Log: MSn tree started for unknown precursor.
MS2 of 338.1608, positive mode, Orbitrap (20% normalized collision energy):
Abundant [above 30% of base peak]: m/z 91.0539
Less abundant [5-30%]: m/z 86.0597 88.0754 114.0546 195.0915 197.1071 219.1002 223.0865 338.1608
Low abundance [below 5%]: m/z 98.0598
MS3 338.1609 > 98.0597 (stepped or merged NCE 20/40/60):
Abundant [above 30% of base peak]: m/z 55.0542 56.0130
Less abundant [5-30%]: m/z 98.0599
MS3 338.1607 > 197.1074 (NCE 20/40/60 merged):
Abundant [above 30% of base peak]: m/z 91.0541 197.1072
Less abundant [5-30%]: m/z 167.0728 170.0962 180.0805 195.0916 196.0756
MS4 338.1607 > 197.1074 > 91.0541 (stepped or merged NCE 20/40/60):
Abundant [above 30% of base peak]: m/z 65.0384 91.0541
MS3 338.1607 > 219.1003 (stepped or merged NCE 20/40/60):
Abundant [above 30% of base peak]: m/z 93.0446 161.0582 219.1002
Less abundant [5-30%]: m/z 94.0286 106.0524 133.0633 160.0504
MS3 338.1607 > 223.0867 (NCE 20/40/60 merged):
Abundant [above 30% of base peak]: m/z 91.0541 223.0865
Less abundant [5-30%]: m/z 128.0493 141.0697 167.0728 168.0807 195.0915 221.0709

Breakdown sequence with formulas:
C18H20N5O2+ -(C13H12N4O)-> C5H8NO+
1. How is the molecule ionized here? [M+H]+
2. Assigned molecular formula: C18H19N5O2
3. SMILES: n1nc(C(=O)N2CCOCC2)c(-n2cccc2)n1Cc1ccccc1
